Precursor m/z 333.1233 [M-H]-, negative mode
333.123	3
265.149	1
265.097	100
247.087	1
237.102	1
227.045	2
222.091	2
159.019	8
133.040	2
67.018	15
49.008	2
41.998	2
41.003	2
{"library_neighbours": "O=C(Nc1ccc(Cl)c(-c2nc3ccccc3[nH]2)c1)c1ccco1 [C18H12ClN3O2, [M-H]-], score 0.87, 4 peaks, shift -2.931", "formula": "C20H18N2O3", "precursor_ion": "C20H17N2O3-", "smiles": "N(C(=O)c1ccco1)c1cccc(NC(=O)c2ccc(CC)cc2)c1", "instrument": "Orbitrap ID-X", "collision_energy": "NCE 45%"}
